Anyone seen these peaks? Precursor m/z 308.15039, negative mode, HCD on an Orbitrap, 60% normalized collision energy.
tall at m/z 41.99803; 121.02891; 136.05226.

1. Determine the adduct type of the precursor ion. [M-H]-
2. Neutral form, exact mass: 309.1576
3. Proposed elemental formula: C16H23NO5
4. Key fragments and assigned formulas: 121.02891 C7H5O2-, 41.99803 CNO-
5. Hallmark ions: 41.99803 = cyanate
6. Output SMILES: O(C)c1cc(CC(=O)NCC2(O)CCOCC2)ccc1OC
